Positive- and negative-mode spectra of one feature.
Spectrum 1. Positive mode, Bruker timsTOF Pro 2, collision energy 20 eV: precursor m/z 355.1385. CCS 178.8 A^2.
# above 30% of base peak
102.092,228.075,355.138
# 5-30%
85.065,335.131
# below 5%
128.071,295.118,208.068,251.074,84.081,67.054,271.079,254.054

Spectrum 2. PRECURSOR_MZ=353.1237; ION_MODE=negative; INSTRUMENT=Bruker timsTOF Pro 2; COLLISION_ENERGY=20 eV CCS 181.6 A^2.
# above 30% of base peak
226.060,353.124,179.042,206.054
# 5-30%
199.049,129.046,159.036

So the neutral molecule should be 354.1312 from 355.1385 as [M+H]+; 354.1310 from 353.1237 as [M-H]-.
1. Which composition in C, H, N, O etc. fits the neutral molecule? C16H17F3N4O2
2. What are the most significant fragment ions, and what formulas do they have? from the [M+H]+ precursor, 335.131 C16H17F2N4O2+; 228.075 C10H9F3N3+; 128.071 C6H10NO2+; 102.092 C5H12NO+; 85.065 C5H9O+
3. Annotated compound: 1-[(oxolan-2-yl)methyl]-3-[1-phenyl-5-(trifluoromethyl)-1H-pyrazol-4-yl]urea
4. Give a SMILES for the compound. c1ccccc1-n1ncc(NC(=O)NCC2CCCO2)c1C(F)(F)F
